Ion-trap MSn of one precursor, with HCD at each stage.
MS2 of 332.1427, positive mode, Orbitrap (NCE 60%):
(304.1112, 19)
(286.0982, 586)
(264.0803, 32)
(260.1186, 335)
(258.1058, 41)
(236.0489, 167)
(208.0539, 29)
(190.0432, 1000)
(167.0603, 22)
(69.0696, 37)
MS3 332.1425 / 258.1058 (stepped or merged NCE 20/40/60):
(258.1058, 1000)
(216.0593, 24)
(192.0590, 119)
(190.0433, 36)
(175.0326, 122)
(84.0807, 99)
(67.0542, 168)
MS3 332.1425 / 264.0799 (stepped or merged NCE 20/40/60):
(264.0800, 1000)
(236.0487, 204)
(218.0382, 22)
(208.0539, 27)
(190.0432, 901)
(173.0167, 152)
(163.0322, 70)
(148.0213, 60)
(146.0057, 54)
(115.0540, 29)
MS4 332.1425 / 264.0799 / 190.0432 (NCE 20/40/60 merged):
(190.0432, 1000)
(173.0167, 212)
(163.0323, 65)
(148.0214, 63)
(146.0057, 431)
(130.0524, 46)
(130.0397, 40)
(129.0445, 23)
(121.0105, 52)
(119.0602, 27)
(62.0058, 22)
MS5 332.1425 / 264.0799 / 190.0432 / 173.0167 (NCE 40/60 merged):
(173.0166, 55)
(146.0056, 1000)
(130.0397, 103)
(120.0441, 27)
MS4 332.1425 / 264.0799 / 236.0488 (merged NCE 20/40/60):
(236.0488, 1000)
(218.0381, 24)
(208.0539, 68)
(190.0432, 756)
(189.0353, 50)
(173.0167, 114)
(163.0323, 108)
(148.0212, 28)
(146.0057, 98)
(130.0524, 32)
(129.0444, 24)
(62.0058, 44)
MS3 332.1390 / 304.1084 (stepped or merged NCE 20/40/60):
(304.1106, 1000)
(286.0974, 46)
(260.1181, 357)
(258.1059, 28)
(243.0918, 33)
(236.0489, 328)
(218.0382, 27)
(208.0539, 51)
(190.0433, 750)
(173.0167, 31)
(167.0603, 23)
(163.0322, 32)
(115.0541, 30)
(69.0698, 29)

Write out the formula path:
C17H22N3O2S+, minus C3H6O2 gives C14H16N3S+
C17H22N3O2S+, minus C5H8 gives C12H14N3O2S+, minus C3H6O2 gives C9H8N3S+, minus H3N gives C9H5N2S+
C17H22N3O2S+, minus C5H8 gives C12H14N3O2S+, minus C2H4 gives C10H10N3O2S+
- Note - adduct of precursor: [M+H]+
- Composition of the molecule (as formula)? C17H21N3O2S
- SMILES: CCOC(=O)C1CCc2sc3ncnc(NC4CCCC4)c3c21
